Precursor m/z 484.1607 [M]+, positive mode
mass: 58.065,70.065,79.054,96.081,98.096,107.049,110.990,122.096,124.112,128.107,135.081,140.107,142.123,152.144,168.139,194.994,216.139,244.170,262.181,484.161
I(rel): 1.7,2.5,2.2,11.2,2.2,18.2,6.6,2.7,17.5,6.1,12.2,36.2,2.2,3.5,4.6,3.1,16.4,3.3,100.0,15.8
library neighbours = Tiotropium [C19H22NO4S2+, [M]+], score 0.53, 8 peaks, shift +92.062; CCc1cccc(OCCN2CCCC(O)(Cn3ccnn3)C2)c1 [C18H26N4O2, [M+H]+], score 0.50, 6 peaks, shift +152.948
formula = C26H30NO4S2+
groups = ester; alcohol; quaternary ammonium; benzene ring; piperidine; thiophene
smiles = O=C(OC1C[N+]2(CCCOc3ccccc3)CCC1CC2)C(O)(c1cccs1)c1cccs1
name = Aclidinium
instrument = Orbitrap ID-X
collision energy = NCE 20/45/60 merged
